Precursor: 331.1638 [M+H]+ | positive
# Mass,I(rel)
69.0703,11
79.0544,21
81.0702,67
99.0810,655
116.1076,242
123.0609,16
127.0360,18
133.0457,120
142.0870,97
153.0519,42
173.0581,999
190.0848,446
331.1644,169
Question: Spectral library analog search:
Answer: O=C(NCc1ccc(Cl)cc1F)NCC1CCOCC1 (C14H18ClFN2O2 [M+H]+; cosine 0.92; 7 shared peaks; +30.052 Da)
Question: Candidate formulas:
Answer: C13H23ClN6O2 (-1.8 ppm), C10H26N4O6S (-2.4 ppm), C16H21F3N2O2 (+3.1 ppm), C21H24ClF (+4.4 ppm), C12H28FN2O3PS (+7.0 ppm); 46 CHNOPSFCl formulas within 10 ppm
Question: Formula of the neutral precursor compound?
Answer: C16H21F3N2O2
Question: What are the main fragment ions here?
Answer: 190.0848 C9H11F3N+; 173.0581 C9H8F3+; 142.0870 C7H12NO2+; 116.1076 C6H14NO+; 99.0810 C6H11O+
Question: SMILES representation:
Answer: Cc1cc(C(F)(F)F)ccc1CNC(=O)NCC1CCOCC1
Question: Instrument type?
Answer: Bruker timsTOF Pro 2
Question: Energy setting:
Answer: 20/40/60 eV combined
Question: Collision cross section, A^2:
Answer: 174.6
